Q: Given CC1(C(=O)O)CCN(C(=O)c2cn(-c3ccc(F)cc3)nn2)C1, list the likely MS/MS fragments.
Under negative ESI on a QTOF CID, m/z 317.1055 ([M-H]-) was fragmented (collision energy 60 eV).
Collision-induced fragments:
68.9962 4 C3HO2-
110.0416 11
128.0718 100 C6H10NO2-
134.0419 26
141.0462 3
161.0506 6
162.0336 3
CCS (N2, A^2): 181.2
